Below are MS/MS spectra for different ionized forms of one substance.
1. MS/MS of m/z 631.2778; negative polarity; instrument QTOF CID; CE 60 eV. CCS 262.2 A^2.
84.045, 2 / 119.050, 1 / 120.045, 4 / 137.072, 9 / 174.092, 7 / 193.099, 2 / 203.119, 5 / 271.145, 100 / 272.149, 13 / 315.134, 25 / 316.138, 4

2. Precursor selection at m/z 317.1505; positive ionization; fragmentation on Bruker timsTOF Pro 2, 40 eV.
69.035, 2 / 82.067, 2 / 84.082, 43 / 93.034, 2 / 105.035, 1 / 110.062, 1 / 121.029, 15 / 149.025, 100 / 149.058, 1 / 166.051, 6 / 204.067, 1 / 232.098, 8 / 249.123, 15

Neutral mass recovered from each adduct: 316.1425 from 631.2778 as [2M-H]-; 316.1432 from 317.1505 as [M+H]+.
What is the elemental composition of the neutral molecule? C17H20N2O4. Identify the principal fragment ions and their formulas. from the [M+H]+ precursor, 249.123 C13H17N2O3+, 232.098 C13H14NO3+, 149.025 C8H5O3+, 121.029 C7H5O2+, 84.082 C5H10N+. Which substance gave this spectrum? 4-[(1-cyclopropanecarbonylpiperidin-4-yl)carbamoyl]benzoic acid. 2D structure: C(=O)(O)c1ccc(C(=O)NC2CCN(C(=O)C3CC3)CC2)cc1.
